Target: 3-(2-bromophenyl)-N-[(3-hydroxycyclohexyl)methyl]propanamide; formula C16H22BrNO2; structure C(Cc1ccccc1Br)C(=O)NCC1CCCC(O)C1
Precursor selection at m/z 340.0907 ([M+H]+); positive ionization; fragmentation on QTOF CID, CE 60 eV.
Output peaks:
```text
67.055 / 127 <C5H7+>
95.086 / 288 <C7H11+>
103.054 / 240 <C8H7+>
104.062 / 1000 <C8H8+>
168.965 / 245 <C7H6Br+>
182.981 / 190 <C8H8Br+>
```
CCS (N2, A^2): 167.3
